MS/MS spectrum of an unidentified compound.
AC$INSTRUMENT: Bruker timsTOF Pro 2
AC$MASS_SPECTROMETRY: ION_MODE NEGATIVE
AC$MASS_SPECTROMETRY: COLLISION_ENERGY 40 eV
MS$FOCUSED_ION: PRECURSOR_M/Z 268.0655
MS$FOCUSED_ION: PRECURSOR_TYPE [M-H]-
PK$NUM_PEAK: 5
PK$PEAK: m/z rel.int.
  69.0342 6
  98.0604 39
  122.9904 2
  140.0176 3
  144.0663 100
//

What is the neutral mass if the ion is [M-H]-? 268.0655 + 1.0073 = 269.0728 Da.
Formula: C12H15NO4S, +2.2 ppm, RDBE 6 (one of 22 candidates at 10 ppm).
Interpretation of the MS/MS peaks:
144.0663 C6H10NO3-, loss of C6H4OS
98.0604 C5H8NO-, loss of C7H6O3S
69.0342 C4H5O-, loss of C8H9NO3S
Pretty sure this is O=C(Cc1ccsc1)N1CCC(O)(C(=O)O)CC1 - formula checks out as C12H15NO4S.
